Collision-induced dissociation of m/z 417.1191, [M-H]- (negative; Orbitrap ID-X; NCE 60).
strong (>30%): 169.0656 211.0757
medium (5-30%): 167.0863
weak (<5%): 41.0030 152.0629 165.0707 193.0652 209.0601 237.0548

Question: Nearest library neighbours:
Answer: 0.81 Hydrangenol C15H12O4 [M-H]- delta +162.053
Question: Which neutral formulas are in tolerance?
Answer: C21H22O9 (0.0 ppm), C13H23F5O9 (+0.4 ppm), C17H26F4O3S2 (+1.0 ppm), C21H21F2N2O3P (+1.4 ppm), C17H22Cl2F2N6 (+3.0 ppm); 109 CHNOPSFCl formulas within 5 ppm
Question: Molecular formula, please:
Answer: C21H22O9
Question: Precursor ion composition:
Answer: C21H21O9-
Question: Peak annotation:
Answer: 211.0757 C14H11O2-; 167.0863 C13H11-
Question: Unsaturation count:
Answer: 11
Question: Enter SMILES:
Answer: O=C(OC1OC(CO)C(O)C(O)C1O)c1c(O)cc(O)cc1C=Cc1ccccc1
